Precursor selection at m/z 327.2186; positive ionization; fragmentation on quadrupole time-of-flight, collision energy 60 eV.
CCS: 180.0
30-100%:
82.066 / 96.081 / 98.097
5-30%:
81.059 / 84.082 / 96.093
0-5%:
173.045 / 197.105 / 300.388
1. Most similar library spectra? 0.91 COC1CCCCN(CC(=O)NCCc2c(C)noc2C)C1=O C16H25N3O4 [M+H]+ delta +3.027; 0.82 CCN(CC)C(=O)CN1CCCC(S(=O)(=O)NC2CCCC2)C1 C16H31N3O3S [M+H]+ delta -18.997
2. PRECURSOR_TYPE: [M+H-H2O]+
3. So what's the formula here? C19H28N4O2
4. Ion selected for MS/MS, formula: C19H27N4O+
5. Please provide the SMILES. CN(C)CC1CCN(CC(=O)Nc2ccccc2C(=O)NC2CC2)C1
6. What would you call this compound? N-cyclopropyl-2-(2-{3-[(dimethylamino)methyl]pyrrolidin-1-yl}acetamido)benzamide
